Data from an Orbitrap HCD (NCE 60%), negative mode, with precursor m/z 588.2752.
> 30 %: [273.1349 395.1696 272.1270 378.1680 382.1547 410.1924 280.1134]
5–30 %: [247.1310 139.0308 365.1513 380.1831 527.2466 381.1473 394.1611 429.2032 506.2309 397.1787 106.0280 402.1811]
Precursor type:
[M+HCOO]-
Based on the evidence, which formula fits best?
C27H35F2N7O3
Q: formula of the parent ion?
C28H36F2N7O5-
Ring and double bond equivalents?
13
Structure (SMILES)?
COc1cc(C(=O)NC2CCN(C)CC2)ccc1Nc1ncc2c(n1)N(C1CCCC1)CC(F)(F)C(=O)N2C
